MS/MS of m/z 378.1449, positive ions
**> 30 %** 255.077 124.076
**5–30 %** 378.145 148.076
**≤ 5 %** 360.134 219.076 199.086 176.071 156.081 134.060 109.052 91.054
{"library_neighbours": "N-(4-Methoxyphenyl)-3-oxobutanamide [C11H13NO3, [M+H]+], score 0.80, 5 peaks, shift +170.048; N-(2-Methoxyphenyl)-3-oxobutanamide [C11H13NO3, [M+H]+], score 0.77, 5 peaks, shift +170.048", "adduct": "[M+H]+", "neutral_mass": "377.1376", "formula": "C21H19N3O4", "class": "Amino acids, peptides, and analogues", "groups": "amide, lactam, benzene ring", "smiles": "c1(C(=O)NC2COc3ccccc3N(C)C2=O)cc(Cc2ccccc2)on1", "instrument": "Orbitrap ID-X", "collision_energy": "20% (normalized)"}
